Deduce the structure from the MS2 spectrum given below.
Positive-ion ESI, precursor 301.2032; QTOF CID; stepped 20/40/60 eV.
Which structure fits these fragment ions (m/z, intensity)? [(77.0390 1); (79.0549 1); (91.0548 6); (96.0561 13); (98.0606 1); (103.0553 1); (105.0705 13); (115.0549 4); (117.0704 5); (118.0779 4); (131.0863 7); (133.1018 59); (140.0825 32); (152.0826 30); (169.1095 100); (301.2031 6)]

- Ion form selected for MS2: [M+H]+
- Neutral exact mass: 300.1950
- Identify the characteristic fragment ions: 91.0548 = benzyl/tropylium
- Molecular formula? C17H24N4O
- Resolved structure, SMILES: Cc1ccc(C(C)NCc2nnc3n2CCOCC3)cc1C
